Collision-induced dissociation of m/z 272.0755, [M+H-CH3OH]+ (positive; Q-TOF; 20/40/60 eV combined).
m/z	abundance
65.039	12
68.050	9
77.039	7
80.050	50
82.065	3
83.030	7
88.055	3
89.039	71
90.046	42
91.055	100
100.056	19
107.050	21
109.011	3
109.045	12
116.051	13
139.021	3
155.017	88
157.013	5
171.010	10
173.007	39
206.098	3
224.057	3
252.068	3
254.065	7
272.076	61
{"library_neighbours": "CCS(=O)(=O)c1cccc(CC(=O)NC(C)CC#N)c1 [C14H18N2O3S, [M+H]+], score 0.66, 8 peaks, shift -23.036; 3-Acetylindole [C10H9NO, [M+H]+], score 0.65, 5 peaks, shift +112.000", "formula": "C13H18FNO4S", "fragments": "155.017 C7H7O2S+, 91.055 C7H7+, 90.046 C7H6+, 89.039 C7H5+, 80.050 C5H6N+", "smiles": "COCc1cccc(S(=O)(=O)N2CC(F)CC2CO)c1"}
